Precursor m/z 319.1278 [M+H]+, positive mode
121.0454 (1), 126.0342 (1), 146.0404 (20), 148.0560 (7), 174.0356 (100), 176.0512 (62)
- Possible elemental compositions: C17H19FN2OS (+1.0 ppm), C13H19FN2O6 (-6.9 ppm), C9H16ClFN10 (-8.4 ppm), C14H23FN2OS2 (-9.6 ppm); 58 CHNOPSFCl formulas within 10 ppm
- Molecular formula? C17H19FN2OS
- Assign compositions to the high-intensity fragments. 176.0512 C10H7FNO+; 174.0356 C10H5FNO+; 146.0404 C9H5FN+
- Predicted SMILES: CSCC1CCCN(C(=O)c2ccc(F)c3ccncc23)C1
- Instrument: Bruker timsTOF Pro 2
- Which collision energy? 40 eV
- CCS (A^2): 171.1
